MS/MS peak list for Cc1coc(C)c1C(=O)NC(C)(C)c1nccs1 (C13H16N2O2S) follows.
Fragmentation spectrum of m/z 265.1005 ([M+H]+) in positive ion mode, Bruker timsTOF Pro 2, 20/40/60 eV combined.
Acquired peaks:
peak_list <- data.frame(peak_mz = c(126.0378, 123.0446, 140.0711, 98.0066, 86.0067, 265.1017),
  intensity = c(100, 94, 5, 4, 4, 3),
  ann = c("C6H8NS+", "C7H7O2+", "C7H10NO2+", NA, "C3H4NS+", "C13H17N2O2S+"))
